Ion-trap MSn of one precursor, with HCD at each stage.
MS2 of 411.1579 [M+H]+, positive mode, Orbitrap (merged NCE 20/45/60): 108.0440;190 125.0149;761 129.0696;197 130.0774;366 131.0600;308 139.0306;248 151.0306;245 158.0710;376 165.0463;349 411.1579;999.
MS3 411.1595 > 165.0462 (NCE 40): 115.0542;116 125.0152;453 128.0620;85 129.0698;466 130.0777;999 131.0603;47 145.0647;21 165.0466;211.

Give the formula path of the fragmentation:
C22H24ClN4O2+ -(C12H14N4O2)-> C10H10Cl+
formula: C22H23ClN4O2
smiles: Cc1nccn1-c1ncccc1CNC(=O)C1(c2ccccc2Cl)CCOCC1
